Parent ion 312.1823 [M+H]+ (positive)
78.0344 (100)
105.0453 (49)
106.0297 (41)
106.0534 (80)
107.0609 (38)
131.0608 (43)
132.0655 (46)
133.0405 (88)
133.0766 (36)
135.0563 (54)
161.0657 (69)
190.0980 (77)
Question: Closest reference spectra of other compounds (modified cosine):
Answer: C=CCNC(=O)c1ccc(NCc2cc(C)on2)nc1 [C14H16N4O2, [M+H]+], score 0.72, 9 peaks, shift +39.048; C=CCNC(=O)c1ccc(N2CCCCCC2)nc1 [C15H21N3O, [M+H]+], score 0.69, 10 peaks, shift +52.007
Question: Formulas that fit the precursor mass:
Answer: C17H21N5O (+1.3 ppm), C13H27ClFN3O2 (-8.2 ppm), C14H25N5OS (-9.5 ppm); 21 CHNOPSFCl formulas within 10 ppm
Question: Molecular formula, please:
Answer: C17H21N5O
Question: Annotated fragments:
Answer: 190.0980 C10H12N3O+, 135.0563 C7H7N2O+, 133.0405 C7H5N2O+, 106.0534 C6H6N2+, 78.0344 C5H4N+
Question: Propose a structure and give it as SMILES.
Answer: C=CCNC(=O)c1ccc(N2CCC(n3ccnc3)CC2)nc1
Question: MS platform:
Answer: Bruker timsTOF Pro 2
Question: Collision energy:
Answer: 60 eV
Question: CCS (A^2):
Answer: 168.7
